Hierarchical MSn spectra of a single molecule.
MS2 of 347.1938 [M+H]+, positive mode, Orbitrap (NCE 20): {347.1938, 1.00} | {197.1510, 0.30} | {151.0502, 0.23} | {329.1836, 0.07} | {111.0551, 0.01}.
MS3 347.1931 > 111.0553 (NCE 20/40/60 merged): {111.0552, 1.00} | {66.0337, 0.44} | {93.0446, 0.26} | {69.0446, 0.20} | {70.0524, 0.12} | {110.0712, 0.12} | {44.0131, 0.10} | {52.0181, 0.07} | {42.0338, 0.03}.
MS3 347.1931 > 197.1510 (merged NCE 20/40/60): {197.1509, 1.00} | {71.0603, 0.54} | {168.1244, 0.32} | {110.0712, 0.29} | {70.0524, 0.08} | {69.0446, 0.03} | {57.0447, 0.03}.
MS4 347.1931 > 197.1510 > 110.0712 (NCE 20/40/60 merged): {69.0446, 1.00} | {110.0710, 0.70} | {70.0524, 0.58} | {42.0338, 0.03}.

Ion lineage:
C15H23N8O2+ -(C10H16N6O)-> C5H7N2O+
C15H23N8O2+ -(C7H6N2O2)-> C8H17N6+ -(C3H9N3)-> C5H8N3+
formula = C15H22N8O2
smiles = c1(C)cc(=O)n(CC(=O)NCc2nc(N(C)C)nc(N(C)C)n2)cn1
